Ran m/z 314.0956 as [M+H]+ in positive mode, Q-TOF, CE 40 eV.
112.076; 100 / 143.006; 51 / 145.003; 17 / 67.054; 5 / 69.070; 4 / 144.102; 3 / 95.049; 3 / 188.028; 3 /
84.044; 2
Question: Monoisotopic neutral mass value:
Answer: 313.0881
Question: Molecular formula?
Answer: C15H17ClFNO3
Question: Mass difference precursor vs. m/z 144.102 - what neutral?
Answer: C8H4ClFO
Question: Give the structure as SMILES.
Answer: COC(=O)C1CCC(NC(=O)Cc2c(F)cccc2Cl)C1
